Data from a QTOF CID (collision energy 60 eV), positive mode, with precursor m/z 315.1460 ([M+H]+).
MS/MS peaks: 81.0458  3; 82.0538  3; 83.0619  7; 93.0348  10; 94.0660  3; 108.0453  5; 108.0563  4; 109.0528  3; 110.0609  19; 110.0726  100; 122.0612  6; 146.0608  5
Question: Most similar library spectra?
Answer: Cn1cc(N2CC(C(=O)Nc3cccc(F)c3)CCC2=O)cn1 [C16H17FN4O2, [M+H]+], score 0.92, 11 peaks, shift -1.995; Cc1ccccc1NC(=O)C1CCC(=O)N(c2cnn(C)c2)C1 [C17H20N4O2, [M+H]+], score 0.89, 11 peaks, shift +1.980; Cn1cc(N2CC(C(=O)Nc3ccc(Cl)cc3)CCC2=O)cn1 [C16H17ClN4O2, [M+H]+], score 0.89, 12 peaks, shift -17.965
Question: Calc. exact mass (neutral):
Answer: 314.1379
Question: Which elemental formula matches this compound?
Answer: C16H18N4O3
Question: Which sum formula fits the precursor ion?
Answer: C16H19N4O3+
Question: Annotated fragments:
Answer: 110.0726 C5H8N3+, 110.0609 C6H8NO+, 93.0348 C6H5O+
Question: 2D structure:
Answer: Cn1cc(N2CC(C(=O)Nc3cccc(O)c3)CCC2=O)cn1
